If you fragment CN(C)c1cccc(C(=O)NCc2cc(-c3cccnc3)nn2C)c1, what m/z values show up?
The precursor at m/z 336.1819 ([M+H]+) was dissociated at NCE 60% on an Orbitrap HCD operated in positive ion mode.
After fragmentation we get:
large: [172.087 [C10H10N3+]]
medium: [107.073 [C7H9N+], 120.081 [C8H10N+], 148.076 [C9H10NO+], 160.087 [C9H10N3+], 320.151 [C18H18N5O+]]
small: [106.065 [C7H8N+], 129.057 [C9H7N+], 134.060 [C8H8NO+], 143.060 [C9H7N2+], 145.076 [C9H9N2+], 157.063 [C9H7N3+], 163.087 [C9H11N2O+], 187.098 [C10H11N4+]]
